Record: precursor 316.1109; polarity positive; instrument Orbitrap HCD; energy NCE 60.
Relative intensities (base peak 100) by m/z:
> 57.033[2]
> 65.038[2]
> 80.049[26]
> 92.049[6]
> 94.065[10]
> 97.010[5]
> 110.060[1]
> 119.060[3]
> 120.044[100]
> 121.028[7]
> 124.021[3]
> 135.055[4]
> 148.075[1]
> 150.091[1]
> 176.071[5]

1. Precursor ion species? [M+H]+
2. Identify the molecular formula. C16H17N3O2S
3. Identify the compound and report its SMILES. CCC(=O)Nc1ccc(C(=O)NN=Cc2sccc2C)cc1
